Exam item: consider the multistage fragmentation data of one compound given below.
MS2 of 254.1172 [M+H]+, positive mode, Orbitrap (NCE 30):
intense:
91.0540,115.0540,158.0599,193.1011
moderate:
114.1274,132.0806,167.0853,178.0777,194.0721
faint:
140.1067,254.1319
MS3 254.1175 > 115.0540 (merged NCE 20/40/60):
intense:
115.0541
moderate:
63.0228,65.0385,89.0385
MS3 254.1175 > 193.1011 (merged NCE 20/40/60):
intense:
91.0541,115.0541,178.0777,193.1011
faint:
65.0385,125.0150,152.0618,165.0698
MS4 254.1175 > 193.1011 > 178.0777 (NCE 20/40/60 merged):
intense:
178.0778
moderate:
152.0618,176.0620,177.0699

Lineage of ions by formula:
C16H16NO2+ -(C7H9NO2)-> C9H7+
C16H16NO2+ -(CH3NO2)-> C15H13+ -(CH3)-> C14H10+
Write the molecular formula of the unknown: C16H15NO2. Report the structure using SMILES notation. c1ccccc1C(c1ccccc1)C1COC(=O)N1.
